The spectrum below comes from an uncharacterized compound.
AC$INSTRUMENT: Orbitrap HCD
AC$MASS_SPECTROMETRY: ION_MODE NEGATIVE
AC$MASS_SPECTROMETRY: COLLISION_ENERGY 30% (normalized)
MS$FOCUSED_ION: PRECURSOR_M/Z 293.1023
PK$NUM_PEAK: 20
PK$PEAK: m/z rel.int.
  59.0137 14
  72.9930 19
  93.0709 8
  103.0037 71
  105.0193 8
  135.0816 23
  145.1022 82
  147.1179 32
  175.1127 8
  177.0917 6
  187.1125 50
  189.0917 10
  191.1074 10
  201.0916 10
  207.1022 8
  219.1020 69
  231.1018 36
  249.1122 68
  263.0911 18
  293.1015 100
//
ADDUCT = [M-H]-
FORMULA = C15H18O6
SMILES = CC1=CC23C(COC(=O)C2(O)CO)C(C(=O)O)=CC3C1C
NAME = Pentalenolactone O
